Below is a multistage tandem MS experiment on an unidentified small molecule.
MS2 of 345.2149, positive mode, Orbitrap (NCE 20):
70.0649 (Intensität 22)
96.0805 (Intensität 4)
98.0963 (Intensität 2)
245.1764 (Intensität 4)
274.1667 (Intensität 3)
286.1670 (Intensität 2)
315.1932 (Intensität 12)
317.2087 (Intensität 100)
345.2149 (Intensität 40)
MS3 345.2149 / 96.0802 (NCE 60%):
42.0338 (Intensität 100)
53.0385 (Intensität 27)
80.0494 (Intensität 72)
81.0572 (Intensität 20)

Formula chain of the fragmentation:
C16H25N8O+, minus C10H15N7O gives C6H10N+
1. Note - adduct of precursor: [M+H]+
2. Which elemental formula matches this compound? C16H24N8O
3. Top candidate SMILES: Cc1nc(C2CCN(C)CC2)c2n1CCN(C(=O)Cn1cnnn1)C2
